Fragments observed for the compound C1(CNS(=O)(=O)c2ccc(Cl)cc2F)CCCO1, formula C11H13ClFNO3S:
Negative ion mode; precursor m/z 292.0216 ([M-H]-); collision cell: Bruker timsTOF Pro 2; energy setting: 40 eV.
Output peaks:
above 30% of base peak: m/z 108.986; 128.990; 189.973
5-30%: m/z 64.972; 111.000; 144.003; 174.958; 174.962
below 5%: m/z 174.965; 208.055; 209.055
Ion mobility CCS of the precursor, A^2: 161.4
